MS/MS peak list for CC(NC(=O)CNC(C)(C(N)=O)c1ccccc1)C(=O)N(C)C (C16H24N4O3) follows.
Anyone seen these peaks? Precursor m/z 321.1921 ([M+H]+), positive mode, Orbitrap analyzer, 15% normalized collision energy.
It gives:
276.135 (100), 276.171 (53), 248.139 (48), 46.065 (45), 148.075 (35), 101.071 (29), 174.124 (29), 321.191 (23), 177.102 (17), 156.102 (11), 117.102 (11)
